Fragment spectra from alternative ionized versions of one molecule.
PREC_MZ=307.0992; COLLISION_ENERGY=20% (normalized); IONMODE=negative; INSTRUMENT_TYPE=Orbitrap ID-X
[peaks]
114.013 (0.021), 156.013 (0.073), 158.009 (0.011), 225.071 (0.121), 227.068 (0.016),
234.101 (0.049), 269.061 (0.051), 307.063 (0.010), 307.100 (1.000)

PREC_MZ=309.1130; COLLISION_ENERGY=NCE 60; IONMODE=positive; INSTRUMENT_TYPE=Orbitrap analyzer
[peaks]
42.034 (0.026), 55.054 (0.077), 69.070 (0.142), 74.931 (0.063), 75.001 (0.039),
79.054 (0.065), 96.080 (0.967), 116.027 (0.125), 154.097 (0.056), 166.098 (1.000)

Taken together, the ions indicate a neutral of 308.1065 from 307.0992 as [M-H]-, 308.1057 from 309.1130 as [M+H]+.
formula	C12H16N6O2S
smiles	Cc1nnc(NC(=O)Cn2nc3n(c2=O)CCCCC3)s1
